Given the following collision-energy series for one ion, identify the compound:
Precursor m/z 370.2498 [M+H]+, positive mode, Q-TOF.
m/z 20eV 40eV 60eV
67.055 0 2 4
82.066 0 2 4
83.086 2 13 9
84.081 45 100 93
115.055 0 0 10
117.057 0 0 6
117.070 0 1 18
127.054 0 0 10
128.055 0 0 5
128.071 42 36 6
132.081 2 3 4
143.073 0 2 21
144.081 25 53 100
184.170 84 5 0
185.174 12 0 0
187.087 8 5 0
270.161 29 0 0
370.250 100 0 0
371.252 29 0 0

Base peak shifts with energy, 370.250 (C22H32N3O2+) first, then 144.081 (C10H10N+) at the top of the ramp.
{"fragments": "270.161 C16H20N3O+, 184.170 C11H22NO+, 144.081 C10H10N+, 143.073 C10H9N+, 128.071 C6H10NO2+, 127.054 C10H7+, 84.081 C5H10N+, 83.086 C6H11+", "formula": "C22H31N3O2", "smiles": "O=C(NCCc1c[nH]c2ccccc12)N1CCC(OCC2CCCC2)CC1", "name": "4-(cyclopentylmethoxy)-N-[2-(1H-indol-3-yl)ethyl]piperidine-1-carboxamide"}
